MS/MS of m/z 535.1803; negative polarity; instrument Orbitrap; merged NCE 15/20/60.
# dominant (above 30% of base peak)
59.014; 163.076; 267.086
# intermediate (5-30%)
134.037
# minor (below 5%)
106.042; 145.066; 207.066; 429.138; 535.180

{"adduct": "[M-H]-", "neutral_mass": "536.1894", "formula": "C26H32O12", "fragments": "267.086 C13H15O6-; 163.076 C10H11O2-; 134.037 C8H6O2-; 59.014 C2H3O2-", "diagnostic_ions": "59.014 = acetate or sugar cross-ring ion", "class": "Carbohydrates and carbohydrate conjugates", "smiles": "CC(=O)OC(C)C(O)(Cc1ccc(O)cc1)C(=O)OCc1ccc(OC2OC(CO)C(O)C(O)C2O)cc1"}
